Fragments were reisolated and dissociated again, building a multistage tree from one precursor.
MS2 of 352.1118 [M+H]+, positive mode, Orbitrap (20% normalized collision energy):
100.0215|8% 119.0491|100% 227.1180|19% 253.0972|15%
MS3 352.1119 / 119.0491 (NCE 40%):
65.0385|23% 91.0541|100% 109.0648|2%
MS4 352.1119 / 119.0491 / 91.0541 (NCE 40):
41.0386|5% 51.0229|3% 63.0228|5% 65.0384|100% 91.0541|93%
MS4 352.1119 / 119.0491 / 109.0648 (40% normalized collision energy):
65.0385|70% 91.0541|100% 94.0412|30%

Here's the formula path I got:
C19H18N3O2S+, minus C11H11N3OS gives C8H7O+, minus CO gives C7H7+
Q: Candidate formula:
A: C19H17N3O2S
Q: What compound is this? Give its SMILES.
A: Cc1ccccc1C(=O)Nc1ccccc1NC(=O)Nc1cccs1
